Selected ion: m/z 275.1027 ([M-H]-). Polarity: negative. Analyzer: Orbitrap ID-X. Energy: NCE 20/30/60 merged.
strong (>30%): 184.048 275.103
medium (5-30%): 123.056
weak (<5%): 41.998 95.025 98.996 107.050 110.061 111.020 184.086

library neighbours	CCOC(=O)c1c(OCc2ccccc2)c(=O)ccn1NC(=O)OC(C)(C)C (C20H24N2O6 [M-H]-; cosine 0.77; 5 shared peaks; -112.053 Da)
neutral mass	276.1110
formula	C14H16N2O4
fragments	184.048 C7H8N2O4-, 123.056 C6H7N2O-, 41.998 CNO-
diagnostic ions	41.998 = cyanate
smiles	O=C(O)C1CCC2CN1C(=O)N2OCc1ccccc1
